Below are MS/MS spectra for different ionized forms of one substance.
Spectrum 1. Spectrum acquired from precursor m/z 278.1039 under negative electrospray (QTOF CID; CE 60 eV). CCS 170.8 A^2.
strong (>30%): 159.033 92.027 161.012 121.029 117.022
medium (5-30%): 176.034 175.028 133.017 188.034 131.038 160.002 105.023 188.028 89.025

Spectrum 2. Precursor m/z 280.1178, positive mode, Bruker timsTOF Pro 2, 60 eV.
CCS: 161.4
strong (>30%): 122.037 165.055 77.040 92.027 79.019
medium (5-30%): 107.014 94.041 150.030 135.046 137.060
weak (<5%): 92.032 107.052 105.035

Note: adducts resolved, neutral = 279.1112 from 278.1039 as [M-H]-; 279.1105 from 280.1178 as [M+H]+.
formula: C14H17NO5
fragments: from the [M-H]- precursor, 176.034 C9H6NO3-; 159.033 C9H5NO2-; 121.029 C7H5O2-; 117.022 C7H3NO-; 92.027 C6H4O-
smiles: COc1ccc(C(=O)NC2(C(=O)O)CCC2)c(OC)c1
